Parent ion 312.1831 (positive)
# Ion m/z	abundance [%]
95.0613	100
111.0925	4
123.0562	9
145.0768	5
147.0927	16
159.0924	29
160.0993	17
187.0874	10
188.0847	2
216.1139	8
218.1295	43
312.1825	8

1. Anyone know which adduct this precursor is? [M+H]+
2. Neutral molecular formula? C17H21N5O
3. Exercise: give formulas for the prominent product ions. 218.1295 C12H16N3O+; 160.0993 C10H12N2+; 159.0924 C10H11N2+; 147.0927 C9H11N2+; 95.0613 C5H7N2+
4. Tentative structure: n1c(CC)n(CC(=O)N(C)Cc2cnn(C)c2)c2ccccc12
5. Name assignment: 2-(2-ethyl-1H-1,3-benzodiazol-1-yl)-N-methyl-N-[(1-methyl-1H-pyrazol-4-yl)methyl]acetamide
6. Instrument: Bruker timsTOF Pro 2
7. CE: 40 eV
8. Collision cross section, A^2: 174.9
